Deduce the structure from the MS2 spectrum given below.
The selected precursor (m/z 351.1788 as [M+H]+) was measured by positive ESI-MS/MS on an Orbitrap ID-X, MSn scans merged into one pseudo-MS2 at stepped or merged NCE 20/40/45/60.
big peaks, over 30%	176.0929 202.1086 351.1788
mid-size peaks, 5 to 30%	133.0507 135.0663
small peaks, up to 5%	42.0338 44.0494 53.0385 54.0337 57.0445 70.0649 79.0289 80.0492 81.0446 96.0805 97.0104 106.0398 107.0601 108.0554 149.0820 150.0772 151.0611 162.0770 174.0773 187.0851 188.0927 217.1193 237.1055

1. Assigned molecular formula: C16H18N10
2. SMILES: Cc1nnc2ccc(N3CCN(c4ncnc5c4ncn5C)CC3)nn12
